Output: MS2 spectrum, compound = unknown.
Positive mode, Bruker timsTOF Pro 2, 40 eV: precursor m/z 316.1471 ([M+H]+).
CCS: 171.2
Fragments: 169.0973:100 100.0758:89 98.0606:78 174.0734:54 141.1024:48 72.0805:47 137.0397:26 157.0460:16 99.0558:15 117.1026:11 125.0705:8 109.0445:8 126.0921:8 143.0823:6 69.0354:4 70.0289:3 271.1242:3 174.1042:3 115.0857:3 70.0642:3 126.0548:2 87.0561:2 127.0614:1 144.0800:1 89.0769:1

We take [M+H]+, so the intact neutral weighs 316.1471 - 1.0073 = 315.1398 Da.
Entry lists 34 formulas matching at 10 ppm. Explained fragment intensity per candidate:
C14H19F2N3O3 +1.2 ppm, 99%
C8H20F2N7O2P +4.5 ppm, 90%
C17H18FN3O2 +4.8 ppm, 99%
C14H22FN3O2S -5.9 ppm, 95%
C10H15F2N9O +9.7 ppm, 98%
Fragment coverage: C14H19F2N3O3 equals C17H18FN3O2. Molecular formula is C14H19F2N3O3 (+1.2 ppm, RDBE 6).
How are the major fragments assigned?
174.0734 C8H10F2NO+, loss of C6H10N2O2
169.0973 C8H13N2O2+, loss of C6H7F2NO
141.1024 C7H13N2O+, loss of C7H7F2NO2
137.0397 C8H6FO+, loss of C6H14FN3O2
100.0758 C5H10NO+, loss of C9H10F2N2O2
98.0606 C5H8NO+, loss of C9H12F2N2O2
72.0805 C4H10N+, loss of C10H10F2N2O3
Suggested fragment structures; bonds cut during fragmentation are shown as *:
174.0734 *NCCOc1ccc(F)c(F)c1
169.0973 *CCNC(=O)NCC(C)(C)C(*)=O
141.1024 *CCNC(=O)NCC(*)(C)C
100.0758 *CC(C)(C)C(N)=O
Correct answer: CC(C)(CNC(=O)NCCOc1ccc(F)c(F)c1)C(N)=O with formula C14H19F2N3O3
